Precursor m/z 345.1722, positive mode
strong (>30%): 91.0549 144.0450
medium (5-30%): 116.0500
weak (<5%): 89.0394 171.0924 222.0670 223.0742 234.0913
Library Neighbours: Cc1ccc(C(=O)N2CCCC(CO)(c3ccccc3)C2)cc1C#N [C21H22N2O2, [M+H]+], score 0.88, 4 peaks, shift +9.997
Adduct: [M+H]+
Formula: C21H20N4O
Groups: amide, benzene ring, pyridine, imidazole
Name: N-[(1-benzyl-1H-imidazol-2-yl)methyl]-N-methylindolizine-2-carboxamide
Smiles: CN(Cc1nccn1Cc1ccccc1)C(=O)c1cc2ccccn2c1
Instrument: Bruker timsTOF Pro 2
Collision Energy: 40 eV
